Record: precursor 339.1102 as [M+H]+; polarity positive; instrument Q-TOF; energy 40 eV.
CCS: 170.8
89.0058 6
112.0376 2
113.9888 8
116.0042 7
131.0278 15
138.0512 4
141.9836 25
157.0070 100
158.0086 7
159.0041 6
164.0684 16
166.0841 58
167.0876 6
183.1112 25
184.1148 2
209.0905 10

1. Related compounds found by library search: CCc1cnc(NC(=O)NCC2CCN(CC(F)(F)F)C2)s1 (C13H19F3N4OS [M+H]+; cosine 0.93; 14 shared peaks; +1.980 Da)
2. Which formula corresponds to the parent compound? C12H17F3N4O2S
3. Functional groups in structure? methoxy, tertiary amine, urea, pyrrolidine, thiazole, trifluoromethyl
4. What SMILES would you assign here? COc1cnc(NC(=O)NCC2CCN(CC(F)(F)F)C2)s1
